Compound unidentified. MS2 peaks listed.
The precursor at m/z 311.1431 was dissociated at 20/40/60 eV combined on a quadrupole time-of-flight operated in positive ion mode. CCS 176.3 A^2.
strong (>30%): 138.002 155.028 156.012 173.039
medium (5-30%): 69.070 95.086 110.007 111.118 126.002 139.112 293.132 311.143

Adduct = [M+H]+
Neutral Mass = 310.1351
Precursor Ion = C15H23N2O3S+
Fragments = 156.012 C6H6NO2S+; 155.028 C6H7N2OS+; 138.002 C6H4NOS+
Formula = C15H22N2O3S
Rdbe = 6
Groups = carboxylic acid, amide, thiazole
Smiles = Cc1sc(CNC(=O)CC2CCCC(C)C2)nc1C(=O)O
Name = 5-methyl-2-{[2-(3-methylcyclohexyl)acetamido]methyl}-1,3-thiazole-4-carboxylic acid
